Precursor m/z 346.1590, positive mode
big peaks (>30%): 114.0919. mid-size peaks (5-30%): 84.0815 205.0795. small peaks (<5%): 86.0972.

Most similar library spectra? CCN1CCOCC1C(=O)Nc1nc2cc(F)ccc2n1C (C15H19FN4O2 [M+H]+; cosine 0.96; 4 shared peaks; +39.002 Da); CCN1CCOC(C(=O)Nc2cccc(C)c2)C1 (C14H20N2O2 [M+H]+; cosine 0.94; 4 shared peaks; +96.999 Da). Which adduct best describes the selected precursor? [M+H]+. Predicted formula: C18H23N3O2S. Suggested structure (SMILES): CCc1ccc(-c2csc(NC(=O)C3COCCN3CC)n2)cc1. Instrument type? Bruker timsTOF Pro 2. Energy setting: 40 eV. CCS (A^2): 190.7.
